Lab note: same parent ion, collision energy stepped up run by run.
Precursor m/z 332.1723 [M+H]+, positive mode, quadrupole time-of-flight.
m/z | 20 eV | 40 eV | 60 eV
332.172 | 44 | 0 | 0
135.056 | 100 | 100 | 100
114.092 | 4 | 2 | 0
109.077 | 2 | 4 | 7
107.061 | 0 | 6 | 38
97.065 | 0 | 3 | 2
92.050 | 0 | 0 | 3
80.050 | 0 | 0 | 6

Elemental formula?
C16H21N5O3
Report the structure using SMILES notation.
Cc1noc(C(NC(=O)Nc2cnccc2C)C2CCOCC2)n1
